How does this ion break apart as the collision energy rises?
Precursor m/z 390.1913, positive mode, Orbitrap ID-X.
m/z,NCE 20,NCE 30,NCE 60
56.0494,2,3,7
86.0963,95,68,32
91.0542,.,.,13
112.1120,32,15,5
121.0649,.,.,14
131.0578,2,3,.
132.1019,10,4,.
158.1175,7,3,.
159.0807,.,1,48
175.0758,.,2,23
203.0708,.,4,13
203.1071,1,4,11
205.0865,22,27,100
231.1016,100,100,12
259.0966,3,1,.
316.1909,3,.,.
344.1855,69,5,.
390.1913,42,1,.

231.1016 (C14H15O3+) dominates at low energy and 205.0865 (C12H13O3+) at high energy.
In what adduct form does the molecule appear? [M+H]+. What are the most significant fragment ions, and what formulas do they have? 344.1855 C20H26NO4+; 231.1016 C14H15O3+; 205.0865 C12H13O3+; 203.1071 C13H15O2+; 203.0708 C12H11O3+; 175.0758 C11H11O2+; 159.0807 C11H11O+; 121.0649 C8H9O+. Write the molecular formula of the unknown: C21H27NO6. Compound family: Organic acids and derivatives / Carboxylic acids and derivatives. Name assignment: EiM07-16861. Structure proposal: CCc1cc(=O)oc2c(C)c(OC(C)C(=O)NC(CC(C)C)C(=O)O)ccc12.
